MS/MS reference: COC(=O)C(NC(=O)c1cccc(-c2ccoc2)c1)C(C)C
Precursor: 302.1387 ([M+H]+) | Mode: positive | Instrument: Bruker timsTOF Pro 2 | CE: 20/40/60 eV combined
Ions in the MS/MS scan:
M/Z	norm. int.
242.118	11
171.045	100
143.050	21
115.055	79
89.039	4
CCS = 172.2
